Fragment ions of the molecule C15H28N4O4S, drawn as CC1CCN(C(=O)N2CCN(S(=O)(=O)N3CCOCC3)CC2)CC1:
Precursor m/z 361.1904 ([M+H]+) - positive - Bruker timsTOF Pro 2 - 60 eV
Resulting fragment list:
68.0496 / 26; 69.0698 / 95; 70.0289 / 96; 81.0699 / 30; 83.0492 / 72; 83.0857 / 999; 84.0446 / 49; 84.0809 / 383; 86.0594 / 33; 97.0648 / 173; 98.0968 / 195; 100.1121 / 109; 114.0550 / 44; 126.0919 / 653; 143.1188 / 146
CCS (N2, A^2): 180.9
